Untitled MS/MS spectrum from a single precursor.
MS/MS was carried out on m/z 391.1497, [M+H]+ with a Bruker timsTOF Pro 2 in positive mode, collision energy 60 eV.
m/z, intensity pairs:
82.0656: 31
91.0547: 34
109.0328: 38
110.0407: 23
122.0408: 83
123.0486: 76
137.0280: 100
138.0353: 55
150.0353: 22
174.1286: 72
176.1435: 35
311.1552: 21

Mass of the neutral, [M+H]+ basis: 391.1497 - 1.0073 = 390.1424 Da
134 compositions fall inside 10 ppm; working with C20H23FN2O3S (+2.8 ppm; RDBE 10).
Peak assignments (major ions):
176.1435 C12H18N+, loss of C8H6FNO3S
150.0353 C8H5FNO+, loss of C12H19NO2S
138.0353 C7H5FNO+, loss of C13H19NO2S
122.0408 C7H5FN+, loss of C13H19NO3S
110.0407 C6H5FN+, loss of C14H19NO3S
91.0547 C7H7+, loss of C13H17FN2O3S; benzyl/tropylium
82.0656 C5H8N+, loss of C15H16FNO3S
Cleavage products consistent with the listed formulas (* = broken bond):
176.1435 *N1CCC(Cc2ccccc2)CC1
138.0353 *Nc1ccc(F)cc1C(*)=O
110.0407 *Nc1ccc(F)cc1*
91.0547 *Cc1ccccc1
What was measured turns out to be CS(=O)(=O)Nc1ccc(F)cc1C(=O)N1CCC(Cc2ccccc2)CC1, i.e. C20H23FN2O3S.
